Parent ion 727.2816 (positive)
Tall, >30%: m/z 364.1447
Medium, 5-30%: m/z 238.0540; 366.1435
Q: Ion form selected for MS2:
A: [2M+H]+
Q: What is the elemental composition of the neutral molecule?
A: C16H21N5O3S
Q: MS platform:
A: Bruker timsTOF Pro 2
Q: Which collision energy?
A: 40 eV
Q: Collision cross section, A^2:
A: 244.0
